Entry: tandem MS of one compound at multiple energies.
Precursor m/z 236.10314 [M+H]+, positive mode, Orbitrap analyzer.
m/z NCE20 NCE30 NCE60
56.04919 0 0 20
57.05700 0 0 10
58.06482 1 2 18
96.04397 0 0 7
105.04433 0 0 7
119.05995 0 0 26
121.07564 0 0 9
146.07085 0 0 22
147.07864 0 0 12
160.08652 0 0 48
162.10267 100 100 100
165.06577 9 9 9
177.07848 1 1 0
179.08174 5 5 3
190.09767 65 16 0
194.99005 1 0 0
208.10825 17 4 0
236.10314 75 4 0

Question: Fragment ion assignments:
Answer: 208.10825 C10H14N3O2+; 190.09767 C10H12N3O+; 162.10267 C9H12N3+; 160.08652 C9H10N3+; 147.07864 C8H9N3+; 146.07085 C8H8N3+; 119.05995 C7H7N2+; 58.06482 C3H8N+
Question: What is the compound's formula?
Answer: C11H13N3O3
Question: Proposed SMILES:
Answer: CN1CCN(c2cccc(C(=O)O)n2)CC1=O
Question: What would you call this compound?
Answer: 6-(4-methyl-3-oxopiperazin-1-yl)pyridine-2-carboxylic acid
